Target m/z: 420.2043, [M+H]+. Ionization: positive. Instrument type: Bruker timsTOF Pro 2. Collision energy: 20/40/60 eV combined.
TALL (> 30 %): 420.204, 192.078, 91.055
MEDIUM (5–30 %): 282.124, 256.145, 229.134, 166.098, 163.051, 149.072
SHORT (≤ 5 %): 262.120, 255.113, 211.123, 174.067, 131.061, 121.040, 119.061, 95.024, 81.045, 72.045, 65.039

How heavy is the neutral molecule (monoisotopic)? 419.1957. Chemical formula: C23H25N5O3. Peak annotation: 229.134 C14H17N2O+, 192.078 C9H10N3O2+, 91.055 C7H7+. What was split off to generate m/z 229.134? C9H9N3O2. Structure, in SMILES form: c1cc(C2OCCC2C(=O)Nc2cc(C(=O)N(C)C)ccn2)n(Cc2ccccc2)n1.
